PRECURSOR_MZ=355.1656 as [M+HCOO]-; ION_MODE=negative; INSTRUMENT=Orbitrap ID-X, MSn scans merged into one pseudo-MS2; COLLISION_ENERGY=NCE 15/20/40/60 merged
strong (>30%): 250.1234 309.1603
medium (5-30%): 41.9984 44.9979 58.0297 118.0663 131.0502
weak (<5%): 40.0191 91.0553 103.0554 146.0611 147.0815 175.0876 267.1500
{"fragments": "309.1603 C19H21N2O2-, 267.1500 C17H19N2O-, 250.1234 C17H16NO-, 131.0502 C9H7O-, 118.0663 C8H8N-, 58.0297 C2H4NO-, 41.9984 CNO-, 40.0191 C2H2N-", "formula": "C19H22N2O2", "groups": "amide, benzene ring", "smiles": "CC(=O)NC(Cc1ccccc1)C(=O)NC(C)c1ccccc1"}
